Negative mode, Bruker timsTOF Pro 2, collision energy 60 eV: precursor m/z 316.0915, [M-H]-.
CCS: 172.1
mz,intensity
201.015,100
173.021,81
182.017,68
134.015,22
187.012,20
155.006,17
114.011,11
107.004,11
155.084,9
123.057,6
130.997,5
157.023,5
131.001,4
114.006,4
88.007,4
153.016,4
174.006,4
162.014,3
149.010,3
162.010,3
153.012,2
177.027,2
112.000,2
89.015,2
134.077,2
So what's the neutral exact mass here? 317.0987
Precursor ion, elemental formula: C13H13F3N3O3-
What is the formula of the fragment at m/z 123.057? C6H7N2O-
The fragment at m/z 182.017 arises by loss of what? C6H11FO2
So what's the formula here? C13H14F3N3O3
Tentative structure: CCC(C)(OC)c1nc(-c2ccc(C(F)(F)F)[nH]c2=O)no1
